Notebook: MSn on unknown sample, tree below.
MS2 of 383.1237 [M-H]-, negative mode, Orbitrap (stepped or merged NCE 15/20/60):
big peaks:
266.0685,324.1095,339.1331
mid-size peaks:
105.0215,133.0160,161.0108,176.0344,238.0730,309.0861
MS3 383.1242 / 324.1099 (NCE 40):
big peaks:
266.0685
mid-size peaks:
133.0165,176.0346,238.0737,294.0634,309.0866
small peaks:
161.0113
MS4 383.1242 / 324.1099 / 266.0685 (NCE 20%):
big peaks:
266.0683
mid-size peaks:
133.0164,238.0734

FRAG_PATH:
C20H19N2O6-, minus C2H3O2 gives C18H16N2O4-, minus C3H6O gives C15H10N2O3-
Question: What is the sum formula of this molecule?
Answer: C20H20N2O6
Question: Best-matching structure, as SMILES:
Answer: COc1cc2cc(C(=O)NC(C(=O)O)c3ccccc3)[nH]c2c(OC)c1OC
